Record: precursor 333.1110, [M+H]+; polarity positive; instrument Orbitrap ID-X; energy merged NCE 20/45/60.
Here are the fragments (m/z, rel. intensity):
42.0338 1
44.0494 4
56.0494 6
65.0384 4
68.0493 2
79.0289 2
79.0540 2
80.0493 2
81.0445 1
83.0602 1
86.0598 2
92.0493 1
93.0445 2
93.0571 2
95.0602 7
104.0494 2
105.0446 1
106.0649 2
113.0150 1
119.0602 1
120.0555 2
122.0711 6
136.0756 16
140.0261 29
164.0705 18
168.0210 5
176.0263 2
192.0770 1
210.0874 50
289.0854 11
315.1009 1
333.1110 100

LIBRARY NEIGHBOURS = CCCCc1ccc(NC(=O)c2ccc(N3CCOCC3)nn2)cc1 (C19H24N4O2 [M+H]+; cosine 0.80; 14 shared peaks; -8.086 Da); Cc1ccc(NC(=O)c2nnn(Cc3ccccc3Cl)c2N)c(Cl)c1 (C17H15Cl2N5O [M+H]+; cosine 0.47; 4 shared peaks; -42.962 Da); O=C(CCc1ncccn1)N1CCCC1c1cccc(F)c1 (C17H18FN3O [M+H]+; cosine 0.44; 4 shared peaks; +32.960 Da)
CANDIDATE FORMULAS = C16H17ClN4O2 (-0.8 ppm), C9H16F4N6OS (-1.6 ppm), C11H14F2N6O4 (-2.2 ppm); 40 CHNOPSFCl formulas within 5 ppm
FORMULA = C16H17ClN4O2
RDBE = 10
SMILES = Cc1ccc(NC(=O)c2ccc(N3CCOCC3)nn2)cc1Cl
